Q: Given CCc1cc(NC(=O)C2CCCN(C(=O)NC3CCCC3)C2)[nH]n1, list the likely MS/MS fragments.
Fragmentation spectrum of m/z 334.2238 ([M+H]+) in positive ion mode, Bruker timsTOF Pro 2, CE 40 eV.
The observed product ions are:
{"peaks": [[69.070, 4, "C5H9+"], [84.081, 96, "C5H10N+"], [94.065, 8, "C6H8N+"], [100.076, 2, "C5H10NO+"], [110.035, 7, "C4H4N3O+"], [112.076, 90, "C6H10NO+"], [112.088, 100, "C5H10N3+"], [113.085, 14], [124.087, 31, "C6H10N3+"], [137.071, 4, "C7H9N2O+"], [138.067, 85, "C6H8N3O+"], [150.066, 2, "C7H8N3O+"], [155.082, 26, "C7H11N2O2+"], [164.082, 3, "C8H10N3O+"], [194.129, 6, "C10H16N3O+"], [205.145, 13, "C11H17N4+"], [206.130, 6, "C11H16N3O+"], [223.149, 11], [249.135, 28, "C12H17N4O2+"]]}
